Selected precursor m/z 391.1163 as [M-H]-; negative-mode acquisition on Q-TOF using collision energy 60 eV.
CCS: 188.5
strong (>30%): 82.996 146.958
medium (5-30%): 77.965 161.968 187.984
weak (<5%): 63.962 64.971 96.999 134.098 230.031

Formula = C19H24N2O3S2
Smiles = C1CCC(C(=O)Nc2ccccc2C(C)C)CN1S(=O)(=O)c1cccs1
Name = N-[2-(propan-2-yl)phenyl]-1-(thiophene-2-sulfonyl)piperidine-3-carboxamide
